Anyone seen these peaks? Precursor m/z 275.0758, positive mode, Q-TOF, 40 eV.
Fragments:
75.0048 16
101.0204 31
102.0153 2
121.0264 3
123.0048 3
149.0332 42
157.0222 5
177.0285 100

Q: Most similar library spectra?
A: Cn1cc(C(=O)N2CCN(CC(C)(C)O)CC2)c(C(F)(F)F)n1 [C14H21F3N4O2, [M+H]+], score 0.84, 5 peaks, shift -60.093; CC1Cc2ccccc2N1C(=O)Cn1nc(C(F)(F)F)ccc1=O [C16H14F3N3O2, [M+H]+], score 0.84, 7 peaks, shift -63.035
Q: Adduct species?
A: [M+H]+
Q: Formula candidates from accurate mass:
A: C11H14O8 (-1.3 ppm), C7H19ClN4OS2 (-1.3 ppm), C10H9F3N4O2 (+2.8 ppm), C10H12F2N4OS (-5.3 ppm), C7H16ClFN4O2S (+6.8 ppm); 36 CHNOPSFCl formulas within 10 ppm
Q: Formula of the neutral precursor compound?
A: C10H9F3N4O2
Q: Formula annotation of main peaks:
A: 177.0285 C6H4F3N2O+; 149.0332 C5H4F3N2+
Q: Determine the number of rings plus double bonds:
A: 7
Q: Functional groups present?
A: trifluoromethyl
Q: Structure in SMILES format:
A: CCc1noc(Cn2nc(C(F)(F)F)ccc2=O)n1
